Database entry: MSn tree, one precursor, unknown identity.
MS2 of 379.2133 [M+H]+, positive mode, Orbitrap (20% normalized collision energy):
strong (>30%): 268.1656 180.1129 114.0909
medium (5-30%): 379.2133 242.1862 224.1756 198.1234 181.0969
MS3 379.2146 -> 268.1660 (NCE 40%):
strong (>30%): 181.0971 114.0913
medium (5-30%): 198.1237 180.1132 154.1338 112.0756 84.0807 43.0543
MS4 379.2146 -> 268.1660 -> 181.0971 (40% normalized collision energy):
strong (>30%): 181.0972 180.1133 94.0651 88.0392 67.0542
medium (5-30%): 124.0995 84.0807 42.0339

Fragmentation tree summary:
C19H28FN4O3+ -(C6H6FN)-> C13H22N3O3+ -(C4H9NO)-> C9H13N2O2+
FORMULA: C19H27FN4O3
SMILES: CC(C)C(=O)NCCNC(=O)C1CCCN(C(=O)Nc2ccccc2F)C1
